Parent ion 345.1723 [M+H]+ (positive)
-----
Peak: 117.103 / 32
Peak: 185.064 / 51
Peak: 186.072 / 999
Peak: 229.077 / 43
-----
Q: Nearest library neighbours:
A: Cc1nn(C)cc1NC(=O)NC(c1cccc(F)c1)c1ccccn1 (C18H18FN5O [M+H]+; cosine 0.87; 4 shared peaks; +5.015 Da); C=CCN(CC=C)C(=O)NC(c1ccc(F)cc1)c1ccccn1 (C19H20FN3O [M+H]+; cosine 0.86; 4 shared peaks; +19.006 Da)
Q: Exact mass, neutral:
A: 344.1649
Q: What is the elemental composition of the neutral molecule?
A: C18H21FN4O2
Q: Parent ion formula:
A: C18H22FN4O2+
Q: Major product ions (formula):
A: 229.077 C13H10FN2O+, 186.072 C12H9FN+, 185.064 C12H8FN+
Q: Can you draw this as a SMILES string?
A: CC(NC(=O)NC(c1cccc(F)c1)c1ccccn1)C(=O)N(C)C
Q: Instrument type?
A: Bruker timsTOF Pro 2
Q: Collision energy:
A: 40 eV
Q: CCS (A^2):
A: 181.5
